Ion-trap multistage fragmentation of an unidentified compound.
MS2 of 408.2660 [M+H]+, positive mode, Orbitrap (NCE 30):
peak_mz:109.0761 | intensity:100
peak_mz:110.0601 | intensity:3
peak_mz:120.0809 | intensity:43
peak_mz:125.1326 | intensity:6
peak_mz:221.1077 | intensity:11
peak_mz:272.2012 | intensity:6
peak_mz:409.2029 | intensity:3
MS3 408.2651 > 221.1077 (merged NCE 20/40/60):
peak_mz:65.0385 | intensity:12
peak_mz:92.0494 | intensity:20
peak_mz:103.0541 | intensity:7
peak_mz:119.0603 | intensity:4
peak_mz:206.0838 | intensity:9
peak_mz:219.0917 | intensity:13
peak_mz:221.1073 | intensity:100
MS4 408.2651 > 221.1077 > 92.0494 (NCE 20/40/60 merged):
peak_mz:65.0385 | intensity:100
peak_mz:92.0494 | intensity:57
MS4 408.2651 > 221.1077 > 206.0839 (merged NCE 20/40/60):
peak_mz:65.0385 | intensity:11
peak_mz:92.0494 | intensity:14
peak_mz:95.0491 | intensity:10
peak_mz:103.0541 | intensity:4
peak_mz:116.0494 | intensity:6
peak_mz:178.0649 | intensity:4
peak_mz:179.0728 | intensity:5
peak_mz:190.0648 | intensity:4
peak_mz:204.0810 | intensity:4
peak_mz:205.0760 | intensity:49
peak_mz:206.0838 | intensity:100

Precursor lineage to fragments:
C25H34N3O2+ -(C10H21NO2)-> C15H13N2+ -(C9H7N)-> C6H6N+
C25H34N3O2+ -(C10H21NO2)-> C15H13N2+ -(CH3)-> C14H10N2+
FORMULA: C25H33N3O2
SMILES: c1cccnc1CNC(=O)C(Cc1ccccc1)NC(=O)C1CCC(C(C)C)CC1
